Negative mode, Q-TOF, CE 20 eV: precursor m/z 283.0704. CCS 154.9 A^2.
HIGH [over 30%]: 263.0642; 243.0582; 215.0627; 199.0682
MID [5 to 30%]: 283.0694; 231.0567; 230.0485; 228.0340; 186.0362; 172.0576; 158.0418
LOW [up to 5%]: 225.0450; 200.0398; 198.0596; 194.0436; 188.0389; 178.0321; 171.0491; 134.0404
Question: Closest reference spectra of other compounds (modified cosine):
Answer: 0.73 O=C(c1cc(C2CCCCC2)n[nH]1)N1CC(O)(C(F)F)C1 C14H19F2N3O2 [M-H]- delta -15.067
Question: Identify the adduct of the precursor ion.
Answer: [M-H]-
Question: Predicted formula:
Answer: C13H11F3N2O2
Question: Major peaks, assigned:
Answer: 263.0642 C13H9F2N2O2-, 243.0582 C13H8FN2O2-, 215.0627 C12H8FN2O-, 199.0682 C12H8FN2-, 186.0362 C11H5FNO-
Question: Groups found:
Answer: amide, alcohol, benzene ring, indole, aryl fluoride
Question: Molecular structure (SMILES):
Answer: O=C(c1cc2cc(F)ccc2[nH]1)N1CC(O)(C(F)F)C1
